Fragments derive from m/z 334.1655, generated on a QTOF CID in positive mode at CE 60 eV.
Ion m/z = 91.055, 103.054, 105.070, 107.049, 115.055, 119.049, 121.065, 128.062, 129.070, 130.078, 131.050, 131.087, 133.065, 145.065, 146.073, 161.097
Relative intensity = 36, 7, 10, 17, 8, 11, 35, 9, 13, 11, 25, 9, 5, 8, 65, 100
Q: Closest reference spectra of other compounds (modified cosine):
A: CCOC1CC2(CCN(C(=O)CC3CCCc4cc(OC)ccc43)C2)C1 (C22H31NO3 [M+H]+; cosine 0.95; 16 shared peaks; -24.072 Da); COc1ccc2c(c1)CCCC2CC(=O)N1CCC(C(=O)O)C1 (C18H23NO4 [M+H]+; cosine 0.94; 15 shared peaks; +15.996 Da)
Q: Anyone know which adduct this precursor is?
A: [M+H]+
Q: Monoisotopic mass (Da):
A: 333.1576
Q: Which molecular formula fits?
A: C18H23NO5
Q: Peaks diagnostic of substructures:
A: 91.055 = benzyl/tropylium
Q: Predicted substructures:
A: carboxylic acid; amide; methoxy; benzene ring; morpholine
Q: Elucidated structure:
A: c1cc2c(cc1OC)CCCC2CC(=O)N1CCOC(C(=O)O)C1
